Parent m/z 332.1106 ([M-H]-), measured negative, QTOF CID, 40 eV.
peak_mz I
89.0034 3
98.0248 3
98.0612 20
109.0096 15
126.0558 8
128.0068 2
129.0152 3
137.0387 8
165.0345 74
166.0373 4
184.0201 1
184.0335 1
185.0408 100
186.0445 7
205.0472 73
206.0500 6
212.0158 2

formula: C18H17F2NO3
groups: amide; alcohol; benzene ring; aryl fluoride
smiles: O=C(NCC1(O)CCC1)c1cc(F)c(Oc2ccccc2)c(F)c1
name: 3,5-difluoro-N-[(1-hydroxycyclobutyl)methyl]-4-phenoxybenzamide
